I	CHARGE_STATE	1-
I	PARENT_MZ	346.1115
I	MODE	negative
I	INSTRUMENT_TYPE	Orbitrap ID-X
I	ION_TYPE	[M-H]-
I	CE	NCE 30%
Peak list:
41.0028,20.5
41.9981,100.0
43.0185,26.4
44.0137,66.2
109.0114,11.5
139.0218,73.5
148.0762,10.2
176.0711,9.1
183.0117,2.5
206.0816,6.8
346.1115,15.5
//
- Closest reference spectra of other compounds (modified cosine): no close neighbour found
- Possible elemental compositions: C16H23F2NOS2 (-0.4 ppm), C18H21NO4S (-1.0 ppm), C19H14FN5O (+1.6 ppm), C19H22FNS2 (+2.9 ppm), C10H20ClF2N5O4 (+4.6 ppm); 37 CHNOPSFCl formulas within 5 ppm
- Which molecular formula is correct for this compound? C18H21NO4S
- Product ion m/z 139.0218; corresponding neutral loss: C11H13NO3
- Notable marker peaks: 41.9981 = cyanate
- Which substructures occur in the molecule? amide, alcohol, methoxy, benzene ring, thiophene
- Which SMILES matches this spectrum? COc1ccc(C(CCO)NC(=O)c2cc3c(s2)CCOC3)cc1
